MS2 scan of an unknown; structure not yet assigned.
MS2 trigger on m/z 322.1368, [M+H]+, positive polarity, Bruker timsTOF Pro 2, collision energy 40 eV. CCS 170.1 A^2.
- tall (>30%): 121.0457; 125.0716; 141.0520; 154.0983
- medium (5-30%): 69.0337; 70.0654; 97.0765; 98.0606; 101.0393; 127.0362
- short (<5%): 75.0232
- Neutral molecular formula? C16H17F2N3O2
- Identity: 3-(2,5-difluorophenyl)-1-[3-(3-methyl-1,2,4-oxadiazol-5-yl)pyrrolidin-1-yl]propan-1-one
- Enter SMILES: Cc1noc(C2CCN(C(=O)CCc3cc(F)ccc3F)C2)n1
